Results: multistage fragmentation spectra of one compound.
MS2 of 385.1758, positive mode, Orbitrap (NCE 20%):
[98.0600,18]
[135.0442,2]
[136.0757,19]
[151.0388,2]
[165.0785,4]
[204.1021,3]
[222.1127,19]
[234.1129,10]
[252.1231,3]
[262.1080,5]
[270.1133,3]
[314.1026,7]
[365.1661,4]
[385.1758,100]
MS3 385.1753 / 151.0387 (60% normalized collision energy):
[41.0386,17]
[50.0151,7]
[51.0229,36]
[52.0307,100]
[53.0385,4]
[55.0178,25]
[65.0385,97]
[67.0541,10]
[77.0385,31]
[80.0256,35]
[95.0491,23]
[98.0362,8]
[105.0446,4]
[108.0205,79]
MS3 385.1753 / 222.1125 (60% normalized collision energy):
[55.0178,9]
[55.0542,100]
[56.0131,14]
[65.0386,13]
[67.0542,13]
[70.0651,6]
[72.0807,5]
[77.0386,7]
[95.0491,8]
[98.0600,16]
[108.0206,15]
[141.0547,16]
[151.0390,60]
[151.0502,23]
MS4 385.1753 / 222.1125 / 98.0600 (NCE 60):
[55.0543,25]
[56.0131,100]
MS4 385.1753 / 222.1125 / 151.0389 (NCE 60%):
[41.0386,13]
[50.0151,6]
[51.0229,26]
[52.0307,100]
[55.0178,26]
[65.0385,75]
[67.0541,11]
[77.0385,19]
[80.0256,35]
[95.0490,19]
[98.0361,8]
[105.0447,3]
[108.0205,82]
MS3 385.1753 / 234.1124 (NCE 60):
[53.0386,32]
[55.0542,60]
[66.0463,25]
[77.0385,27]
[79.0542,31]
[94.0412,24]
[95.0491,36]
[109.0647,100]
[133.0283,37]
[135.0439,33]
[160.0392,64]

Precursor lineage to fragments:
C21H25N2O5+, minus C13H18N2O2 gives C8H7O3+
C21H25N2O5+, minus C9H9NO2 gives C12H16NO3+, minus C7H8O2 gives C5H8NO+
C21H25N2O5+, minus C9H9NO2 gives C12H16NO3+, minus C4H9N gives C8H7O3+
C21H25N2O5+, minus C8H9NO2 gives C13H16NO3+
Q: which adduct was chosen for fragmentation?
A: [M+H]+
Q: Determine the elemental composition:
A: C21H24N2O5
Q: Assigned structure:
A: O(C)c1cc(C(=O)N2CCCC2)ccc1OCC(=O)Nc1ccc(OC)cc1
